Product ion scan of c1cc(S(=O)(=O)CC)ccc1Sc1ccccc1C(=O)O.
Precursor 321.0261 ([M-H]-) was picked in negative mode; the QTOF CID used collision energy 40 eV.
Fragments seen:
dominant (over 30%): m/z 185.028; 155.989; 201.003
intermediate (5 to 30%): m/z 184.036 [C12H8S-]; 183.029; 229.987 [C12H6OS2-]; 171.967 [C6H4O2S2-]; 123.999 [C6H4OS-]; 108.020; 183.019; 246.983; 108.003 [C6H4S-]
